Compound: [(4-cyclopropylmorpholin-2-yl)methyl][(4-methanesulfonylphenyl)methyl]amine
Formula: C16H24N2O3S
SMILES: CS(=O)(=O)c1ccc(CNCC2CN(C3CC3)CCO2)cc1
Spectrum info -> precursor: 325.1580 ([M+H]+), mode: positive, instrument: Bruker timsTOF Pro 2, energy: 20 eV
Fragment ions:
[72.0814, 2%] = C4H10N+
[107.0495, 2%] = C7H7O+
[128.1075, 100%] = C7H14NO+
[140.1077, 2%] = C8H14NO+
[169.0321, 9%] = C8H9O2S+
[198.0586, 34%] = C9H12NO2S+
[325.1584, 62%] = C16H25N2O3S+
Collision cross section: 168.7
